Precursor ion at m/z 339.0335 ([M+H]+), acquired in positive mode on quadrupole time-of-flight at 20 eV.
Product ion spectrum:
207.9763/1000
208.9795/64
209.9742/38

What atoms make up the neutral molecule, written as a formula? C14H15BrN2O3
Any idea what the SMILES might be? CCC(C(=O)O)C(=O)NCc1cc2cc(Br)ccc2[nH]1
Any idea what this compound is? 2-{[(5-bromo-1H-indol-2-yl)methyl]carbamoyl}butanoic acid
